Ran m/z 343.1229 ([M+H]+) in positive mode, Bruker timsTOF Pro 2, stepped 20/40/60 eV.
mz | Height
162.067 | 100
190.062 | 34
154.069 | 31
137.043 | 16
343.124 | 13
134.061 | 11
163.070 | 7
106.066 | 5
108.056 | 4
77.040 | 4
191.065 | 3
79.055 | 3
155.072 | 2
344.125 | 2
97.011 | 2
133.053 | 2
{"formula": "C17H18N4O2S", "smiles": "Cc1[nH]c2ccnn2c(=O)c1CC(=O)N1CCCC1c1ccsc1"}
